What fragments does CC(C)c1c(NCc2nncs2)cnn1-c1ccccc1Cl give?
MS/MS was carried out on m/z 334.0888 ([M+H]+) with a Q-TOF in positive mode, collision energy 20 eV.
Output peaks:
- '219.069': 9 = C12H12ClN2+
- '235.086': 6
- '248.095': 67 = C13H15ClN3+
- '317.062': 9 = C15H14ClN4S+
- '334.089': 100 = C15H17ClN5S+
Collision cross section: 174.6
